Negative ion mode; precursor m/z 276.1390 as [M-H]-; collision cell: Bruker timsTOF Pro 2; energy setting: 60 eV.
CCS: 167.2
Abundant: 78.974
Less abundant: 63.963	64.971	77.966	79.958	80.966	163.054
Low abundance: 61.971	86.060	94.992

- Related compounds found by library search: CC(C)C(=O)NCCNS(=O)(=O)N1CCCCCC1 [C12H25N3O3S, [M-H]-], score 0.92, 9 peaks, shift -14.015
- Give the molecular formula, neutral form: C11H23N3O3S
- Key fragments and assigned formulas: 79.958 O3S-; 78.974 HNO2S-; 63.963 O2S-
- In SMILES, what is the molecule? CC(C)C(=O)NCCNS(=O)(=O)N1CCCCC1
- Library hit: 2-methyl-N-{2-[(piperidine-1-sulfonyl)amino]ethyl}propanamide
